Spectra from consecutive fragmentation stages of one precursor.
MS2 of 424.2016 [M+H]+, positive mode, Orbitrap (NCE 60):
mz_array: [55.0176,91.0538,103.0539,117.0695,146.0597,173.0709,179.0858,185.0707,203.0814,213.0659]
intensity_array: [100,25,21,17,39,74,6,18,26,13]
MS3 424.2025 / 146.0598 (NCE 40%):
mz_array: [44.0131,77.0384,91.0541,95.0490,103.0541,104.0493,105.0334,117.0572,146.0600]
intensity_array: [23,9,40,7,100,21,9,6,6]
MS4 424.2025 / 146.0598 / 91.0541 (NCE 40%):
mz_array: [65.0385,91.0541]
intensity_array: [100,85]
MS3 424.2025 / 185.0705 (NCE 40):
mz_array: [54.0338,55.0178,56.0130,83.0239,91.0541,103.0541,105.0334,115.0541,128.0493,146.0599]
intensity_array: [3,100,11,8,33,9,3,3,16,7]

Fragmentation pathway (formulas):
C27H26N3O2+, minus C16H17NO gives C11H9N2O+
Q: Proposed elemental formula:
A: C27H25N3O2
Q: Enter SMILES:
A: O=C(Cn1cnc(-c2ccccc2)cc1=O)NCCC(c1ccccc1)c1ccccc1
